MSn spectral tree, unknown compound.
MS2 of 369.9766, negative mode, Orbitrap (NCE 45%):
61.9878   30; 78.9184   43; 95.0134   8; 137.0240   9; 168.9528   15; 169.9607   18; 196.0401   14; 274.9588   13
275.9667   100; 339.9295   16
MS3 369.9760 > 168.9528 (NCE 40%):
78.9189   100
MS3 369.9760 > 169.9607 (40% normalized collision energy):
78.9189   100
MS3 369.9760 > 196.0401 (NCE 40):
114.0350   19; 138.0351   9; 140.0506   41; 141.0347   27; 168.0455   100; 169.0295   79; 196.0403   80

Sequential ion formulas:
C14H13BrNO4S- -(C8H9O4S)-> C6H4BrN-
C14H13BrNO4S- -(C8H8O4S)-> C6H5BrN-
ADDUCT: [M-H]-
FORMULA: C14H14BrNO4S
SMILES: c1(Br)ccc(NS(=O)(=O)c2cc(OC)ccc2OC)cc1
